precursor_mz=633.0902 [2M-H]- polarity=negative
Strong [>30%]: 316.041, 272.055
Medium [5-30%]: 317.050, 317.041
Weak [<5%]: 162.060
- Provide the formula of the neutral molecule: C13H16ClNO4S
- Putative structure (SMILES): O=C(O)c1ccc(Cl)c(S(=O)(=O)N2CCCCCC2)c1
- Instrument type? Bruker timsTOF Pro 2
- CE: 20/40/60 eV combined
- CCS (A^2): 234.9
